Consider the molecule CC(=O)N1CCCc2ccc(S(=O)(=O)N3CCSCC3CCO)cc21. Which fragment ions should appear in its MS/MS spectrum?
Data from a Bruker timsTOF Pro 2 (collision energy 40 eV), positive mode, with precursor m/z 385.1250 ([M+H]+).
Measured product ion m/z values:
mz	height	Ion
71.0494	3.5	C4H7O+
85.0111	4.1	C4H5S+
86.0058	3.5	C3H4NS+
100.0222	4.2	C4H6NS+
101.0297	100.0	C4H7NS+
103.0246	6.4
131.0527	5.1	C6H11OS+
132.0817	4.0	C9H10N+
146.0607	17.2	C9H8NO+
162.0375	4.5	C9H8NS+
174.0919	69.0	C11H12NO+
180.0476	8.5	C9H10NOS+
206.0635	5.4	C11H12NOS+
215.1183	10.3
222.0589	62.7	C11H12NO2S+
224.0623	6.2	C10H12N2O2S+
275.1218	5.9	C15H19N2OS+
Ion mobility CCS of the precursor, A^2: 181.6
